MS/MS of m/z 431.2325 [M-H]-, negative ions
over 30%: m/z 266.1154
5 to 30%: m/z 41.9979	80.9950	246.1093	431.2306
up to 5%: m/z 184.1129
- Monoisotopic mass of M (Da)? 432.2400
- Predicted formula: C22H32F4N2O2
- Resolved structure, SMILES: CC(NC(=O)C(F)(F)C(F)(F)C(=O)NC(C)C1CC2CCC1C2)C1CC2CCC1C2
- Instrument: Orbitrap ID-X
- Which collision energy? NCE 30
